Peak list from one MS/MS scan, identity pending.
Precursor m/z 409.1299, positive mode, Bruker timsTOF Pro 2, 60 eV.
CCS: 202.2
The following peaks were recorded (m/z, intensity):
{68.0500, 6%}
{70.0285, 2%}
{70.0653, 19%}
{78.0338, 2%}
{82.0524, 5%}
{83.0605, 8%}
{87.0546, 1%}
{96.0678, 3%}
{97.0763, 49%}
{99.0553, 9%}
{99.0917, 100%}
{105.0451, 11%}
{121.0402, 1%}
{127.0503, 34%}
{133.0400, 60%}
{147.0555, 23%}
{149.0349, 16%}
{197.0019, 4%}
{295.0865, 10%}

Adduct [M+H]+ -> M = 409.1299 - 1.0073 = 408.1226 Da
formula_candidates=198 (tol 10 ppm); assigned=C16H20N6O5S; error=+2.5 ppm; rdbe=10
Top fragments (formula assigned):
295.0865 C12H15N4O3S+, loss of C4H6N2O2
149.0349 C7H5N2O2+, loss of C9H16N4O3S
147.0555 C8H7N2O+, loss of C8H14N4O4S
133.0400 C7H5N2O+, loss of C9H16N4O4S
127.0503 C5H7N2O2+, loss of C11H14N4O3S
105.0451 C6H5N2+, loss of C10H16N4O5S
99.0917 C5H11N2+, loss of C11H10N4O5S
97.0763 C5H9N2+, loss of C11H12N4O5S
70.0653 C4H8N+, loss of C12H13N5O5S
Annotation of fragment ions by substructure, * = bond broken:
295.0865 *CN1CCN(S(=O)(=O)c2ccc3[nH]c(=O)[nH]c3c2)CC1
133.0400 *c1ccc2[nH]c(=O)[nH]c2c1
127.0503 *CC(=O)N1CCNC1=O
99.0917 *CN1CCN(*)CC1
Solution: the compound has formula C16H20N6O5S and SMILES O=C(CN1CCN(S(=O)(=O)c2ccc3[nH]c(=O)[nH]c3c2)CC1)N1CCNC1=O.
